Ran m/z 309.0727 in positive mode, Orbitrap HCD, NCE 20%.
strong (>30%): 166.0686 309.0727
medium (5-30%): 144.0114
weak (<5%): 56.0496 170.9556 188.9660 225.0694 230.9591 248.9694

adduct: [M+H]+
formula: C14H16N2O2S2
precursor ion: C14H17N2O2S2+
groups: sulfonamide; pyridine; piperidine; thiophene
smiles: O=S(=O)(c1cccnc1)N1CCC(c2ccsc2)CC1
